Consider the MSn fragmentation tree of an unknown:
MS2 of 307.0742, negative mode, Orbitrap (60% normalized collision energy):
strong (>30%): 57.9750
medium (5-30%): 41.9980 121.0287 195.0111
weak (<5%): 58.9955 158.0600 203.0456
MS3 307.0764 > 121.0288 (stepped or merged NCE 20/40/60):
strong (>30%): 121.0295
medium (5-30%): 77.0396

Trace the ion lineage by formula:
C14H15N2O4S- -(C7H10N2O2S)-> C7H5O2-
1. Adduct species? [M-H]-
2. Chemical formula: C14H16N2O4S
3. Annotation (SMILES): COC(=O)c1cccc(C(=O)NC(=S)N2CCOCC2)c1
